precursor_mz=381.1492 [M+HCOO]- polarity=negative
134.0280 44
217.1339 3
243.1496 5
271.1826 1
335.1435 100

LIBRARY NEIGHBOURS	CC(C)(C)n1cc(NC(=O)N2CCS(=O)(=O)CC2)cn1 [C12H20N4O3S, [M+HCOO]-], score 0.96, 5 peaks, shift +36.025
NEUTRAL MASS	336.1508
FORMULA	C17H24N2O3S
NEUTRAL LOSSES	CH2O2 (formic acid from the adduct) to 335.1435
SMILES	CC1(CNC(=O)N2CCS(=O)(=O)CC2)CCCc2ccccc21
NAME	N-[(1-methyl-1,2,3,4-tetrahydronaphthalen-1-yl)methyl]-1,1-dioxo-1lambda6-thiomorpholine-4-carboxamide
INSTRUMENT	Bruker timsTOF Pro 2
COLLISION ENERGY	20 eV
CCS	187.2
